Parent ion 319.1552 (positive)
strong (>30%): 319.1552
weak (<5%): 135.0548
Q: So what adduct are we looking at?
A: [M+H]+
Q: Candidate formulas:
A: C19H18N4O (-0.4 ppm), C12H24F2O7 (-3.4 ppm), C9H24FN4O5P (+3.4 ppm), C8H21ClF2N8O (-4.9 ppm); 21 CHNOPSFCl formulas within 5 ppm
Q: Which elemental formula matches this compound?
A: C19H18N4O
Q: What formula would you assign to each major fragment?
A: 135.0548 C7H7N2O+
Q: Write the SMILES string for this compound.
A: c1c(C#N)cccc1CN1CCN(c2nc3ccccc3o2)CC1
Q: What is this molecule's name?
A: 3-{[4-(1,3-benzoxazol-2-yl)piperazin-1-yl]methyl}benzonitrile
Q: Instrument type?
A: Orbitrap ID-X
Q: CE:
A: 20% (normalized)
